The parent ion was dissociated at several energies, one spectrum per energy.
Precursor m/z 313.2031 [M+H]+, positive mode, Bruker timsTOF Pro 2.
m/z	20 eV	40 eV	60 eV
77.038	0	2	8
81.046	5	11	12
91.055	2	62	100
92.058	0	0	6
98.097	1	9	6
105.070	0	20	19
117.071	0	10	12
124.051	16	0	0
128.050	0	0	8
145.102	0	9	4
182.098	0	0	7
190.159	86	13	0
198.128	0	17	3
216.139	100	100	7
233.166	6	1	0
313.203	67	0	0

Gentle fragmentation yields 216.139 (C14H18NO+) as the main ion, while stronger fragmentation makes 91.055 (C7H7+) the main ion.
Can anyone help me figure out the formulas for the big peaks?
216.139 C14H18NO+, 198.128 C14H16N+, 190.159 C13H20N+, 124.051 C5H6N3O+, 117.071 C9H9+, 105.070 C8H9+, 91.055 C7H7+, 81.046 C4H5N2+
Determine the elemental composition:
C18H24N4O
Compound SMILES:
CC1(C)CCN(C(=O)NCc2cc[nH]n2)CC1c1ccccc1
